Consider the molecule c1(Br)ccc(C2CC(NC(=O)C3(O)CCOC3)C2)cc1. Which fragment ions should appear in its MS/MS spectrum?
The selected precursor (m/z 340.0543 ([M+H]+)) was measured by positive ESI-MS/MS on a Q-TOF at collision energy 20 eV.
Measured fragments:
strong (>30%): 340.0550 [C15H19BrNO3+] 130.0780 [C10H10+] 208.9966 [C10H10Br+] 129.0703 [C10H9+]
medium (5-30%): 71.0506 [C4H7O+] 132.0659 [C5H10NO3+] 226.0235 [C10H13BrN+]
